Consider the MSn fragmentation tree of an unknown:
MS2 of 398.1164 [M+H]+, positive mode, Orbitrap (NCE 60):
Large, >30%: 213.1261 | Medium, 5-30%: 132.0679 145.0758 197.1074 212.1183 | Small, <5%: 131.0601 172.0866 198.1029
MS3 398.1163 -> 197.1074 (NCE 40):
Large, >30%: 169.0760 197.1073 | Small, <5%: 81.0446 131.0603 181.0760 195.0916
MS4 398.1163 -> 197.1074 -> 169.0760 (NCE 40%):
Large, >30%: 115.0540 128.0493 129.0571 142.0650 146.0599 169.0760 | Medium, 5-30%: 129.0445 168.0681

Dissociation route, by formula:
C20H20N3O4S+ -(C7H7NO4S)-> C13H13N2+ -(C2H4)-> C11H9N2+
FORMULA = C20H19N3O4S
SMILES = O=S(=O)(Nc1ccccc1-c1cn2c(n1)CCCC2)c1ccc2c(c1)OCO2
